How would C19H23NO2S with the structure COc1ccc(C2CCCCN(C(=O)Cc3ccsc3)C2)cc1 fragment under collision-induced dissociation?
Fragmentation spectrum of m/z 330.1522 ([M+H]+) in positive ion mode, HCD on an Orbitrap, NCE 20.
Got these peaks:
#1 m/z 98.0963, rel_int 3, annotation C6H12N+
#2 m/z 121.0647, rel_int 16, annotation C8H9O+
#3 m/z 154.0319, rel_int 4, annotation C7H8NOS+
#4 m/z 189.1273, rel_int 5, annotation C13H17O+
#5 m/z 206.1539, rel_int 49, annotation C13H20NO+
#6 m/z 222.0947, rel_int 10, annotation C12H16NOS+
#7 m/z 330.1519, rel_int 100, annotation C19H24NO2S+
